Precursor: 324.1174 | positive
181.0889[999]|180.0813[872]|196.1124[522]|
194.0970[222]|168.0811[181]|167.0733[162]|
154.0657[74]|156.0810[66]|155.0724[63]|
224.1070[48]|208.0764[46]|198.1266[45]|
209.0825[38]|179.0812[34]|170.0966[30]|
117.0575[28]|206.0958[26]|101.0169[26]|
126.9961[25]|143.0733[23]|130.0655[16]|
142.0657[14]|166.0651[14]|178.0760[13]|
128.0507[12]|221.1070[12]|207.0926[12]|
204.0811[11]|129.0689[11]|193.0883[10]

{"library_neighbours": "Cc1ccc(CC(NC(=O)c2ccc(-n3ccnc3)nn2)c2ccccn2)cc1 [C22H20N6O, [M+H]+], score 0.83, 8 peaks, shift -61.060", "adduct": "[M+H]+", "candidate_formulas": "C7H20ClF2N7OS (-1.7 ppm), C18H17N3OS (+2.8 ppm), C17H16F3NO2 (-9.9 ppm); 53 CHNOPSFCl formulas within 10 ppm", "formula": "C18H17N3OS", "fragments": "196.1124 C14H14N+, 194.0970 C14H12N+, 181.0889 C13H11N+, 180.0813 C13H10N+, 168.0811 C12H10N+, 167.0733 C12H9N+, 156.0810 C11H10N+, 154.0657 C11H8N+", "smiles": "CC1CCc2nc3ccccc3c(C(=O)Nc3nccs3)c2C1", "name": "2-methyl-N-(1,3-thiazol-2-yl)-1,2,3,4-tetrahydroacridine-9-carboxamide", "instrument": "Bruker timsTOF Pro 2", "collision_energy": "60 eV", "ccs": "177.1"}
